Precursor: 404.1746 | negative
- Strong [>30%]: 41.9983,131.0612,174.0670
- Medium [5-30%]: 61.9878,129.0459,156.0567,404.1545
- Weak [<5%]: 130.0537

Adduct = [M+Cl]-
Neutral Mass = 369.2052
Formula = C21H27N3O3
Name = 2-(2-phenylethyl)-N-[(4,5,6,7-tetrahydro-1,2-benzoxazol-3-yl)methyl]morpholine-4-carboxamide
Smiles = O=C(NCc1noc2c1CCCC2)N1CCOC(CCc2ccccc2)C1
Instrument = Orbitrap ID-X, MSn scans merged into one pseudo-MS2
Collision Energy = merged NCE 15/20/40/60
